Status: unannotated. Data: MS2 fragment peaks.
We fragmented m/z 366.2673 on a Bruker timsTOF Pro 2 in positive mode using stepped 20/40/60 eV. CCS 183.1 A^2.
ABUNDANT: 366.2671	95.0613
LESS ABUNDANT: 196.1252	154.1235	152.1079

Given [M+H]+, one obtains M = 366.2673 - 1.0073 = 365.2600 Da.
We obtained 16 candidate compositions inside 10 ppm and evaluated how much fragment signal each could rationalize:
C16H33F2N5O2 -0.6 ppm, 100%
C17H37FN3O2P -2.0 ppm, 83%
C19H32FN5O +2.6 ppm, 100%
C22H31N5 +5.7 ppm, 87%
Explained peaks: C19H32FN5O ties C16H33F2N5O2. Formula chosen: C19H32FN5O (+2.6 ppm, RDBE 6).
How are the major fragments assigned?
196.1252 C10H15FN3+, loss of C9H18N2O
154.1235 C9H16NO+, loss of C10H17FN4
152.1079 C9H14NO+, loss of C10H19FN4
For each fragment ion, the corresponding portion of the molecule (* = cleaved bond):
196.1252 *CC1CC(F)CN1Cc1cnn(C)c1
154.1235 *C1CCN(C2CCOC2)CC1
152.1079 *C1CCN(C2CCOC2)CC1
This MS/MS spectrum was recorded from Cn1cc(CN2CC(F)CC2CNC2CCN(C3CCOC3)CC2)cn1, which has the formula C19H32FN5O.
